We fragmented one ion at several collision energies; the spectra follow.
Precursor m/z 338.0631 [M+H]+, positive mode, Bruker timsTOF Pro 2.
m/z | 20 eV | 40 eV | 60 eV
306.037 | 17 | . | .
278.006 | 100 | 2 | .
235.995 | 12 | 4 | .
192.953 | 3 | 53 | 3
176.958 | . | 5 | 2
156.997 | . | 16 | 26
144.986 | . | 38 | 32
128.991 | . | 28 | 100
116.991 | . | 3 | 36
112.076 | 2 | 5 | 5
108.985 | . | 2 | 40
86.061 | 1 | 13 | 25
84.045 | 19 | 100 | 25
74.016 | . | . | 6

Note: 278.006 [C10H10ClFNO3S+] is the top peak at low CE, replaced by 128.991 [C6H3ClF+] once the energy is high.
Fragments: 306.037 C12H14ClFNO3S+; 278.006 C10H10ClFNO3S+; 235.995 C8H8ClFNO2S+; 192.953 C6H3ClFO2S+; 128.991 C6H3ClF+; 108.985 C6H2Cl+; 86.061 C4H8NO+; 84.045 C4H6NO+
Formula: C13H17ClFNO4S
Smiles: S(=O)(=O)(c1c(F)cccc1Cl)N1CCOCC1CCOC
